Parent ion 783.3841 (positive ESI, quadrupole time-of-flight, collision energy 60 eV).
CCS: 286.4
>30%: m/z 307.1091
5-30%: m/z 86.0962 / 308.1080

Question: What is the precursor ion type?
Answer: [2M+H]+
Question: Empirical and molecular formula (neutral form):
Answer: C23H25N3O3
Question: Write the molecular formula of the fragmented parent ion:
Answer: C46H51N6O6+
Question: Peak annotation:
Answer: 307.1091 C18H15N2O3+, 86.0962 C5H12N+
Question: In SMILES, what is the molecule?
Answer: C1CCC(NC(=O)c2ccccc2NC(=O)c2cccc(N3CCCC3=O)c2)C1
